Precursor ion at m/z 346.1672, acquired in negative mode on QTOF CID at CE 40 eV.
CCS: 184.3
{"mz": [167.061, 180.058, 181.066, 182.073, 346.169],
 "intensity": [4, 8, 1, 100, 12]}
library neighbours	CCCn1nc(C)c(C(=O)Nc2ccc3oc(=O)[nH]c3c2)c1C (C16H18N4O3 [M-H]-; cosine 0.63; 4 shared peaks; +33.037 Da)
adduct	[M-H]-
neutral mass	347.1746
formula	C20H21N5O
groups	nitrile, benzene ring, pyridine, imidazole
smiles	Cc1ccc2ncc(C#N)c(NCC3CCOC3c3nccn3C)c2c1
